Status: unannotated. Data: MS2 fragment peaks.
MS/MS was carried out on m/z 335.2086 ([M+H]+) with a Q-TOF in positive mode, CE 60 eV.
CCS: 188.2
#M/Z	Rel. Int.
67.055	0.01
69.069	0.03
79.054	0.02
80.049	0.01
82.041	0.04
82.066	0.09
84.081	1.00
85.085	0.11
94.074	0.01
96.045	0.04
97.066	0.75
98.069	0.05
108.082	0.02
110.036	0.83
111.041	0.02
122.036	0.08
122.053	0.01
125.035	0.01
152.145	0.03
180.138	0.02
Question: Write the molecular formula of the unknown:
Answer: C17H26N4O3
Question: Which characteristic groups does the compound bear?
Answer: ester; amide; aniline nitrogen; piperidine; imidazole
Question: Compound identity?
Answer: rac-ethyl 5-amino-1-{1-[(1R,2R)-2-ethylcyclopropanecarbonyl]piperidin-4-yl}-1H-imidazole-4-carboxylate
Question: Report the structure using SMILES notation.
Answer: CCOC(=O)c1ncn(C2CCN(C(=O)C3CC3CC)CC2)c1N
